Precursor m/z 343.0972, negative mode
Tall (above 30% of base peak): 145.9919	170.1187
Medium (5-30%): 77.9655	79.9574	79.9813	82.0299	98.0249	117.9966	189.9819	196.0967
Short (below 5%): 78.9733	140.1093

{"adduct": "[M-H]-", "formula": "C14H20N2O6S", "fragments": "170.1187 C9H16NO2-, 145.9919 C4H4NO3S-, 117.9966 C3H4NO2S-", "smiles": "CC1CCC(NC(=O)COC(=O)c2ccc(S(N)(=O)=O)o2)CC1", "name": "[(4-methylcyclohexyl)carbamoyl]methyl 5-sulfamoylfuran-2-carboxylate", "instrument": "Bruker timsTOF Pro 2", "collision_energy": "40 eV", "ccs": "178.0"}
